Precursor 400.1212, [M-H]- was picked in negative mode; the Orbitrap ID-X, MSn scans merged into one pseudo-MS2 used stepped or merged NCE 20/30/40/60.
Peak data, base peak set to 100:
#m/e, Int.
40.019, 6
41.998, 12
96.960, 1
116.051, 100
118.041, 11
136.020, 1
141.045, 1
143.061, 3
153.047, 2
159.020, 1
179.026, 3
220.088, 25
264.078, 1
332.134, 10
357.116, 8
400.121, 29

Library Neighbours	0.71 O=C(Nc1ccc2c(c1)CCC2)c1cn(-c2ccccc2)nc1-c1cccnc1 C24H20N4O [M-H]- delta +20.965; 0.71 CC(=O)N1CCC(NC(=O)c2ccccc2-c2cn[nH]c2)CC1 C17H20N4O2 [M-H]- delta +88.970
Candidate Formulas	C22H16FN5O2 (-0.8 ppm), C11H21F2N7O5S (-2.0 ppm), C11H18F3N7O6 (+3.5 ppm), C13H22ClF6N3O2 (-5.0 ppm); 68 CHNOPSFCl formulas within 5 ppm
Formula	C22H16FN5O2
Groups	amide; benzene ring; pyridine; pyrazole; aryl fluoride
Smiles	n1c(-c2ccncc2)c(C(=O)Nc2ccc(F)c(C(N)=O)c2)cn1-c1ccccc1
